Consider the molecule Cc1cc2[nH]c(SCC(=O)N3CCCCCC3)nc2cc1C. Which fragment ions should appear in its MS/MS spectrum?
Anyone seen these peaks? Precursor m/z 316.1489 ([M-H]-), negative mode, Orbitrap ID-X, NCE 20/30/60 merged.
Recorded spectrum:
+++ (over 30%):
176.0413 [C9H8N2S-],189.0491 [C10H9N2S-],217.0439 [C11H9N2OS-],316.1482 [C17H22N3OS-]
++ (5 to 30%):
145.0769 [C9H9N2-]
